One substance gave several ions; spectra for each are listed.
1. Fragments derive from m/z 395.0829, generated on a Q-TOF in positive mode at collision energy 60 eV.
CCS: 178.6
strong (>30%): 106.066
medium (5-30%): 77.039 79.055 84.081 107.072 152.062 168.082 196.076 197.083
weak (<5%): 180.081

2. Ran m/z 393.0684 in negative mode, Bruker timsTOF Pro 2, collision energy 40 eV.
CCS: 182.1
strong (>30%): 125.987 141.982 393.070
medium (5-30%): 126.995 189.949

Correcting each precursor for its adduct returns 394.0756 from 395.0829 as [M+H]+, 394.0757 from 393.0684 as [M-H]-.
1. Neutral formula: C18H19ClN2O4S
2. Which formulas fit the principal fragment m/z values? from the [M-H]- precursor, 189.949 C6H3ClO3S-; 126.995 C6H4ClO-
3. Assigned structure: O=C1CCCCN1Cc1cccc(NS(=O)(=O)c2cccc(Cl)c2O)c1
